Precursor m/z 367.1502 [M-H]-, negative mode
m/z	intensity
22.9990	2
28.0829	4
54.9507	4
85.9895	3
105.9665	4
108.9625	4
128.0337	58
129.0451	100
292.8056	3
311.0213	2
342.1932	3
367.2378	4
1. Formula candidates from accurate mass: C16H19F3N6O (+0.6 ppm), C15H26F2N2O4S (-1.8 ppm), C15H23F3N2O5 (+4.3 ppm), C14H21FN8OS (+8.6 ppm); 82 CHNOPSFCl formulas within 10 ppm
2. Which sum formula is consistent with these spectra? C16H19F3N6O
3. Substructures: amide, tertiary amine, benzene ring, piperazine, trifluoromethyl
4. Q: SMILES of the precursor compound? CC1CN(C(=O)Cc2ccc(-n3cnnn3)cc2)CCN1CC(F)(F)F
5. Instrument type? Bruker timsTOF Pro 2
6. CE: 60 eV
7. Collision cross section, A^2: 187.4
